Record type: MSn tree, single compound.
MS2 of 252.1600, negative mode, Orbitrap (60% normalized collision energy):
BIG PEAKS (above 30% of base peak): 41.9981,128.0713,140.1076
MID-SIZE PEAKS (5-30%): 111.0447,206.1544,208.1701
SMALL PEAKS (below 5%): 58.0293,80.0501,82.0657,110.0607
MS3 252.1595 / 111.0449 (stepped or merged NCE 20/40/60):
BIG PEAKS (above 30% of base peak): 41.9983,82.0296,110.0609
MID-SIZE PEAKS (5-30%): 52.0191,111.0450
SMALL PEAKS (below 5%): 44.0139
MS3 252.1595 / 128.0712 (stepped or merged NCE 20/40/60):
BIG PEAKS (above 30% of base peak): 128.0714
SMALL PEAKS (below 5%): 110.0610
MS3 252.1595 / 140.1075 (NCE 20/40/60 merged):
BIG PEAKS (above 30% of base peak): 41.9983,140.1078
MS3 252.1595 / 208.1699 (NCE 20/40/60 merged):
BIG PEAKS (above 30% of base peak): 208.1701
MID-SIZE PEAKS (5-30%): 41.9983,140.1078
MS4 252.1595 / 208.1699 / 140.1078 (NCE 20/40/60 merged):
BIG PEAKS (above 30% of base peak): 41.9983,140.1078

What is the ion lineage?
C14H22NO3-, minus C8H15NO gives C6H7O2-
C14H22NO3-, minus C8H12O gives C6H10NO2-
C14H22NO3-, minus C6H8O2 gives C8H14NO-
C14H22NO3-, minus CO2 gives C13H22NO-, minus C5H8 gives C8H14NO-
adduct	[M-H]-
formula	C14H23NO3
smiles	O=C(O)C1CCC(NC(=O)C2CCCCCC2)C1
